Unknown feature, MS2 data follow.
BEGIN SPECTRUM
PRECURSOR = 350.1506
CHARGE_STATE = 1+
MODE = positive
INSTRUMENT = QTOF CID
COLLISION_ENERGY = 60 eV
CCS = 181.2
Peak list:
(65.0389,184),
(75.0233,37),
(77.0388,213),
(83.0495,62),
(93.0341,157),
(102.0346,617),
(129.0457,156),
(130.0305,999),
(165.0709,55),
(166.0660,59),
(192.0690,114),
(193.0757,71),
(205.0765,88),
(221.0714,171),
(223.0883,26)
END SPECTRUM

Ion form [M+H]+; neutral M computed as 350.1506 - 1.0073 = 349.1433.
Tolerance 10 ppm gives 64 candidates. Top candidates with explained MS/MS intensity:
C13H19N9OS 0.0 ppm, 94%
C20H19N3O3 +2.0 ppm, 100%
C14H20N7O2P +4.9 ppm, 95%
Record: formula C20H19N3O3; mass accuracy +2.0 ppm; RDBE 13; chosen by fragment support.
Main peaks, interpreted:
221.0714 C14H9N2O+, loss of C6H11NO2
192.0690 C13H8N2+, loss of C7H12NO3
130.0305 C8H4NO+, loss of C12H16N2O2
129.0457 C8H5N2+, loss of C12H15NO3
93.0341 C6H5O+, loss of C14H15N3O2
77.0388 C6H5+, loss of C14H15N3O3; phenyl
65.0389 C5H5+, loss of C15H15N3O3
Structure: O=C(NCC1CCOC1)c1nn(-c2ccccc2)c(=O)c2ccccc12 (C20H19N3O3).
